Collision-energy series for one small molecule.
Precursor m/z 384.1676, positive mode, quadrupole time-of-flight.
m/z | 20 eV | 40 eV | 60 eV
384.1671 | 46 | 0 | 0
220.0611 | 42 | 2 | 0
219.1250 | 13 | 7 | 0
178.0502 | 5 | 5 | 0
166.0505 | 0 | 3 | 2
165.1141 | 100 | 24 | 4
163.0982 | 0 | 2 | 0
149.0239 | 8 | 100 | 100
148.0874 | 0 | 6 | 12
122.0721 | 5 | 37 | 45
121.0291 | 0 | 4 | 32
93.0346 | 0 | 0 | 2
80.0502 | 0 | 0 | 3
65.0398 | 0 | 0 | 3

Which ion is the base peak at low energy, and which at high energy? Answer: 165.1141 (C8H13N4+) and 149.0239 (C8H5O3+), respectively.
Determine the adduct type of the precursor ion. [M+H]+
Note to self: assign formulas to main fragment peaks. 219.1250 C11H15N4O+; 165.1141 C8H13N4+; 149.0239 C8H5O3+; 148.0874 C8H10N3+; 122.0721 C6H8N3+; 121.0291 C7H5O2+
Write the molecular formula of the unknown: C19H21N5O4
Write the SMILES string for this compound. O=C(O)c1cccc(C(=O)NCCC(=O)N2CCN(c3ncccn3)CC2)c1
So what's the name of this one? 3-({3-oxo-3-[4-(pyrimidin-2-yl)piperazin-1-yl]propyl}carbamoyl)benzoic acid
